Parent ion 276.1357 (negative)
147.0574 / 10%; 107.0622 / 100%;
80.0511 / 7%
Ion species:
[M-H]-
Candidate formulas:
C14H19N3O3 (+1.2 ppm), C14H22ClF2N (+7.6 ppm), C12H16FN7 (-7.7 ppm); 11 CHNOPSFCl formulas within 10 ppm
Identify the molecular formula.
C14H19N3O3
Number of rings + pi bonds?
7
Assigned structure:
Cc1ccc(NC(=O)CN2CCCCC(O)C2=O)cn1
Which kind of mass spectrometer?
Bruker timsTOF Pro 2
Which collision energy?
60 eV
Collision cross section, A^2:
168.6
